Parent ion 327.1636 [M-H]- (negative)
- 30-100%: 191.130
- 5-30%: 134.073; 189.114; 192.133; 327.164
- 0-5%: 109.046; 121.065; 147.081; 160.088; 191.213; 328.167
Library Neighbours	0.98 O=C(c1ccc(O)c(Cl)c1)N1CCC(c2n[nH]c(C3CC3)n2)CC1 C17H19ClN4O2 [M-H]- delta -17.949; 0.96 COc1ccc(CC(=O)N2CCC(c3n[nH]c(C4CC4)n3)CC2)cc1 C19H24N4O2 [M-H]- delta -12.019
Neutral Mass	328.1699
Candidate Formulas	C16H26FN2O2P (-2.2 ppm), C18H21FN4O (+2.9 ppm), C10H20N10O3 (-3.4 ppm), C14H27ClF2N2O2 (-6.2 ppm), C13H30ClN2O3P (+8.0 ppm); 38 CHNOPSFCl formulas within 10 ppm
Formula	C18H21FN4O
Precursor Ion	C18H20FN4O-
Fragments	191.130 C10H15N4-, 189.114 C10H13N4-, 134.073 C7H8N3-
Smiles	O=C(Cc1ccccc1F)N1CCC(c2n[nH]c(C3CC3)n2)CC1
Name	1-[4-(5-cyclopropyl-1H-1,2,4-triazol-3-yl)piperidin-1-yl]-2-(2-fluorophenyl)ethan-1-one
Instrument	Bruker timsTOF Pro 2
Collision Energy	20/40/60 eV combined
Ccs	186.7
